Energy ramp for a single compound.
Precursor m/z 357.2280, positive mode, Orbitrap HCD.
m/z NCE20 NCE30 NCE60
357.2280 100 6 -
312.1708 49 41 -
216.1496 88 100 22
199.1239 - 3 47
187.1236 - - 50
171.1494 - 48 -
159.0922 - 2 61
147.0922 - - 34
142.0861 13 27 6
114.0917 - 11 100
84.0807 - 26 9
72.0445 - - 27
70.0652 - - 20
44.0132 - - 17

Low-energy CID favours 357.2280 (C20H29N4O2+), whereas high-energy CID favours 114.0917 (C6H12NO+).
Adduct: [M+H]+
Fragments: 312.1708 C18H22N3O2+; 216.1496 C13H18N3+; 199.1239 C13H15N2+; 187.1236 C12H15N2+; 171.1494 C9H19N2O+; 159.0922 C10H11N2+; 147.0922 C9H11N2+; 142.0861 C7H12NO2+
Formula: C20H28N4O2
Smiles: CCNC(=O)CCCC(=O)N1CCCC(c2nc3ccc(C)cc3[nH]2)C1
